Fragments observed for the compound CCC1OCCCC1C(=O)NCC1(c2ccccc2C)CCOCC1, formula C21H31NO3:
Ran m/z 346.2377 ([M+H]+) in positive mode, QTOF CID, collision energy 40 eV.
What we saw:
71.050 19 C4H7O+
95.086 36 C7H11+
105.071 40 C8H9+
113.097 86 C7H13O+
119.050 28
143.087 100 C11H11+
145.102 22 C11H13+
171.118 44 C13H15+
Collision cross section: 184.1
